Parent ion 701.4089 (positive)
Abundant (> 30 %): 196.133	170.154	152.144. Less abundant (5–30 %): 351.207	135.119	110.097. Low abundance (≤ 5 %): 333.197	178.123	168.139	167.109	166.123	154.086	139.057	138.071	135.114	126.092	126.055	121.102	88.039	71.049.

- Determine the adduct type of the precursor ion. [2M+H]+
- Formula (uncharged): C19H27FN2O3
- Formula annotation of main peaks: 351.207 C19H28FN2O3+, 196.133 C11H18NO2+, 170.154 C10H20NO+, 168.139 C10H18NO+, 152.144 C10H18N+, 138.071 C8H9FN+, 110.097 C7H12N+
- Anyone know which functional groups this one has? alcohol; urea; benzene ring; piperidine; aryl fluoride
- Identify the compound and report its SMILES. Fc1cc(CNC(=O)N2CCC(C3CCCCO3)CC2)ccc1CO
- Instrument: Bruker timsTOF Pro 2
- Energy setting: 60 eV
- CCS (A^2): 265.4
